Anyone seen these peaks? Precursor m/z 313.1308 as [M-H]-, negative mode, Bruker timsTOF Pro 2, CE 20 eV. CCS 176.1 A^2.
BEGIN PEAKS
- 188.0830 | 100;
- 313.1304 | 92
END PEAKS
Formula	C16H18N4O3
Fragments	188.0830 C10H10N3O-
Smiles	CN1CC(C(=O)N(C)Cc2nc3ccccc3c(=O)[nH]2)CC1=O
